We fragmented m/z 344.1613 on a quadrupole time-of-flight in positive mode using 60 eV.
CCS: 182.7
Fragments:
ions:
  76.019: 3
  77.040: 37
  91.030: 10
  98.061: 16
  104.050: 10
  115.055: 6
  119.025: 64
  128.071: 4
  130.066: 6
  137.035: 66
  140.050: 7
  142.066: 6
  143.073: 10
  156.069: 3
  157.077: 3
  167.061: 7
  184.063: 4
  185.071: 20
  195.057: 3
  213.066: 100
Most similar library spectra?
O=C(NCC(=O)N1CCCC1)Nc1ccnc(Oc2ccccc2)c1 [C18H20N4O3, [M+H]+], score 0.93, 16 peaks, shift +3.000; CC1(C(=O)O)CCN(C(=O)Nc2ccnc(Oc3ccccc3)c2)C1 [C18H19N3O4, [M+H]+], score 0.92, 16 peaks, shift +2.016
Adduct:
[M+H]+
Which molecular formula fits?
C18H21N3O4
Give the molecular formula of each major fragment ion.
213.066 C12H9N2O2+; 185.071 C11H9N2O+; 137.035 C6H5N2O2+; 119.025 C6H3N2O+; 77.040 C6H5+
Which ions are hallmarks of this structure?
77.040 = phenyl
Proposed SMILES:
COCC1COCCN1C(=O)Nc1ccnc(Oc2ccccc2)c1
Give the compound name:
3-(methoxymethyl)-N-(2-phenoxypyridin-4-yl)morpholine-4-carboxamide
